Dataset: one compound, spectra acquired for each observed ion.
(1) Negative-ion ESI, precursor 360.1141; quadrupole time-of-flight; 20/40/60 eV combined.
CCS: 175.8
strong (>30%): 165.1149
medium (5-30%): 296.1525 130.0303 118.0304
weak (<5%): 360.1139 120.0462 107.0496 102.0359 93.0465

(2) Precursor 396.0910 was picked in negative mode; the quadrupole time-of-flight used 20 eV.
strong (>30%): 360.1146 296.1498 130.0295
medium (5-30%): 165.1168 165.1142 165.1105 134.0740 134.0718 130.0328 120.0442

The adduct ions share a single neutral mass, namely 361.1214 from 360.1141 as [M-H]-; 361.1216 from 396.0910 as [M+Cl]-.
Q: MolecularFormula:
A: C16H19N5O3S
Q: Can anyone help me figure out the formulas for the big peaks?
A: from the [M+Cl]- precursor, 360.1146 C16H18N5O3S-, 165.1142 C8H13N4-, 134.0718 C7H8N3-, 120.0442 C7H6NO-
Q: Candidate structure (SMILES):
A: CN1CCN(S(=O)(=O)Cc2noc3ccccc23)CC1c1ncc[nH]1
Q: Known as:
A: 3-({[3-(1H-imidazol-2-yl)-4-methylpiperazin-1-yl]sulfonyl}methyl)-1,2-benzoxazole
